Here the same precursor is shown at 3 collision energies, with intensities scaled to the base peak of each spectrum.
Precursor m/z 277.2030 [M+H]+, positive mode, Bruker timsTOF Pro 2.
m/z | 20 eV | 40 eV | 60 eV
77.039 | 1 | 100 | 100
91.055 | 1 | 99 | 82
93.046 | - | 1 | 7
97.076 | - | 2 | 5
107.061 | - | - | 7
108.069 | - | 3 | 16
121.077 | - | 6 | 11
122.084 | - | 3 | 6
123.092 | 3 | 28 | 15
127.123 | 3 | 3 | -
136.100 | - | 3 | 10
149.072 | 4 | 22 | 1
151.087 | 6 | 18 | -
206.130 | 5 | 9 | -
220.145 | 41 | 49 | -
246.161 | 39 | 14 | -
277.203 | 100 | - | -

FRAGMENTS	246.161 C14H20N3O+, 220.145 C12H18N3O+, 151.087 C8H11N2O+, 149.072 C8H9N2O+, 136.100 C8H12N2+, 123.092 C7H11N2+, 121.077 C7H9N2+, 108.069 C6H8N2+
FORMULA	C15H24N4O
SMILES	CCc1cc(C(=O)N2CC(C)N(C)C(C)C2)c(C)nn1
